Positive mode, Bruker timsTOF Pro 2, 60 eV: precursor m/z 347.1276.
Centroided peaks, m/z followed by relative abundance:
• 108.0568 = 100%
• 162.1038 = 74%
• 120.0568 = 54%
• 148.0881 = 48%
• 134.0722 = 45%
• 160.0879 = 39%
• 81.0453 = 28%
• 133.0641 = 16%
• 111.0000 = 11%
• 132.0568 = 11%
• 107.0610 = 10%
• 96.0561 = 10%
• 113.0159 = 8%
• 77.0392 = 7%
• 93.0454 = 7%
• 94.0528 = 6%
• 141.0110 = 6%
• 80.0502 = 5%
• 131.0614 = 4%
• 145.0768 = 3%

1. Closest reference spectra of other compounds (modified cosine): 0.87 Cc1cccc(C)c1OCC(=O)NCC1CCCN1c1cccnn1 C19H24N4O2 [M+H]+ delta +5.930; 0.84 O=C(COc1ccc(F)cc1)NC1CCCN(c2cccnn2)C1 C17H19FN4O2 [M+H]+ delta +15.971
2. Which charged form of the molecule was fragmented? [M+H]+
3. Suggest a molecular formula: C17H19ClN4O2
4. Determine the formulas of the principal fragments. 134.0722 C7H8N3+, 111.0000 C6H4Cl+, 107.0610 C6H7N2+, 96.0561 C4H6N3+, 81.0453 C4H5N2+
5. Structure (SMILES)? O=C(COc1ccccc1Cl)NCC1CCCN1c1cccnn1
